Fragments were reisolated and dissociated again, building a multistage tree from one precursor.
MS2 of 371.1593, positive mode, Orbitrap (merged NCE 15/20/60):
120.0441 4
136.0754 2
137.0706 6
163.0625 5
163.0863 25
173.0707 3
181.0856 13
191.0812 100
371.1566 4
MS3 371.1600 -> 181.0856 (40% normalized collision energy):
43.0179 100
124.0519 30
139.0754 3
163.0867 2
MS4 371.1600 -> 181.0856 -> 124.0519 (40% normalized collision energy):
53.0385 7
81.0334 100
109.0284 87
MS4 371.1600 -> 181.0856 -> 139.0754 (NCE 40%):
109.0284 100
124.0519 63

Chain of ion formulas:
C20H23N2O5+ -(C10H10N2O2)-> C10H13O3+ -(C3H5O)-> C7H8O2+
C20H23N2O5+ -(C10H10N2O2)-> C10H13O3+ -(C2H2O)-> C8H11O2+
What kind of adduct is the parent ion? [M+H]+. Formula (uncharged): C20H22N2O5. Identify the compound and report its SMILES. COc1ccc(C(=O)CCNc2ccc3c(c2)OC(C)C(=O)N3)cc1OC.
